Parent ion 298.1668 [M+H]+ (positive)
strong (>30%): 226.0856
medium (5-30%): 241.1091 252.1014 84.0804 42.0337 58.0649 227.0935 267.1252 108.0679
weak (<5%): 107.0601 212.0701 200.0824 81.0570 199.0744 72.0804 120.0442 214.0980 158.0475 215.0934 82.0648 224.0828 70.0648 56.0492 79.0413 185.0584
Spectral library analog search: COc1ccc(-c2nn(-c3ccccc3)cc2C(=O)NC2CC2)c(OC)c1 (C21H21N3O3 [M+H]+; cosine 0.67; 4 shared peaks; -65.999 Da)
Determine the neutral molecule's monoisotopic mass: 297.1590
Formula: C16H19N5O
Exercise: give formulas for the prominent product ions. 267.1252 C15H15N4O+, 252.1014 C14H12N4O+, 241.1091 C13H13N4O+, 227.0935 C12H11N4O+, 226.0856 C12H10N4O+, 84.0804 C5H10N+, 58.0649 C3H8N+, 42.0337 C2H4N+
Enter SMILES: CN1CCN(c2cc3c(nn2)Oc2ccccc2N3C)CC1
Give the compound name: Pipofezine
MS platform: Orbitrap ID-X
CE: NCE 60
